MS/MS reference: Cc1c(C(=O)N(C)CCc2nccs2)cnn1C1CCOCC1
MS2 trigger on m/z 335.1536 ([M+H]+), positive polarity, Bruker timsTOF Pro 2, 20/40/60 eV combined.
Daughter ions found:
109.040 <89>;
112.022 <14>;
123.059 <3>;
163.087 <2>;
190.135 <3>;
193.098 <100>;
224.139 <17>;
335.153 <22>
